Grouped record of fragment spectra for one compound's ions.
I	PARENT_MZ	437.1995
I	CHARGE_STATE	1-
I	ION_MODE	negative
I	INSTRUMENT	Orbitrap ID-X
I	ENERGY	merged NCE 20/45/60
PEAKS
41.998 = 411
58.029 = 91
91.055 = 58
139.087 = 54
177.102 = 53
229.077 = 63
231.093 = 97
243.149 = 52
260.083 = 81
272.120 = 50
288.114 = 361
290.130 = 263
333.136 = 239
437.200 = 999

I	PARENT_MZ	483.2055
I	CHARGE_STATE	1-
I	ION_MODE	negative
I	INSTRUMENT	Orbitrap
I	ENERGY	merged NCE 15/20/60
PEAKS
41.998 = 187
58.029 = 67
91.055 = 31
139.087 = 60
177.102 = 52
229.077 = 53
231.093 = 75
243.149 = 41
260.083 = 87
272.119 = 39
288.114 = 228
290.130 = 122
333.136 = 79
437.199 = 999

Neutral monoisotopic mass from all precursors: 438.2068 from 437.1995 as [M-H]-; 438.2073 from 483.2055 as [M+HCOO]-.
1. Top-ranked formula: C24H27FN4O3
2. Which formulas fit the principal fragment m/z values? from the [M-H]- precursor, 177.102 C10H13N2O-, 139.087 C7H11N2O-, 91.055 C7H7-, 58.029 C2H4NO-, 41.998 CNO-
3. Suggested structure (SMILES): O=C(CN1CCC2(CC1)NC(=O)N(Cc1ccc(F)cc1)C2=O)NCCc1ccccc1
